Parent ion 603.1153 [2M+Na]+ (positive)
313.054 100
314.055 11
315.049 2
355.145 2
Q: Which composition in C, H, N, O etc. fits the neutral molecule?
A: C13H11FN4OS
Q: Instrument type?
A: Bruker timsTOF Pro 2
Q: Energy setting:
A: 40 eV
Q: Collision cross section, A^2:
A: 245.8
